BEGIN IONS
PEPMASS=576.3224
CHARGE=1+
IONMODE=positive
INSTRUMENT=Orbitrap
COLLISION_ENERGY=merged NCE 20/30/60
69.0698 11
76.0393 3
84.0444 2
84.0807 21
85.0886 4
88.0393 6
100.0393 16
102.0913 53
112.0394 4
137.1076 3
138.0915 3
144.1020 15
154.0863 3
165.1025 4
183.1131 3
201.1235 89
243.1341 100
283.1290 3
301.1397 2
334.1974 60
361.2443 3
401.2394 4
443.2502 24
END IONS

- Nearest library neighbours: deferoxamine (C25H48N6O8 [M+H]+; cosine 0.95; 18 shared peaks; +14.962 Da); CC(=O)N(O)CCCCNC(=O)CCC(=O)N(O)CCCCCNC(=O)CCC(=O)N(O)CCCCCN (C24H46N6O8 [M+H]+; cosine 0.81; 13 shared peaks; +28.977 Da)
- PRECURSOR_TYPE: [M+H]+
- Neutral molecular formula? C25H45N5O10
- What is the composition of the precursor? C25H46N5O10+
- Key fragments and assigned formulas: 443.2502 C20H35N4O7+; 334.1974 C14H28N3O6+; 243.1341 C11H19N2O4+; 201.1235 C9H17N2O3+; 102.0913 C5H12NO+
- Proposed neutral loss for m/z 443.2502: C5H11NO3
- What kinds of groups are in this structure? carboxylic acid, amide
- Molecule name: MFO-1
- Putative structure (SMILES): CC(=O)N(O)CCCCCNC(=O)CCC(=O)N(O)CCCCCNC(=O)CCC(=O)N(O)CCCCC(=O)O
